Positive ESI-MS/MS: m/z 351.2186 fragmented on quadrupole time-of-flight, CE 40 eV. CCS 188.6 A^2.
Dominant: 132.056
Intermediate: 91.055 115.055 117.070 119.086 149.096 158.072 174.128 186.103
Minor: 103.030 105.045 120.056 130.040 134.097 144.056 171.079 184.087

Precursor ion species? [M+H]+
From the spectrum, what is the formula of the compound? C21H26N4O
Structure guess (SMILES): COC(c1ccccc1)C(C)NC1CCN(c2ccc(C#N)cn2)CC1
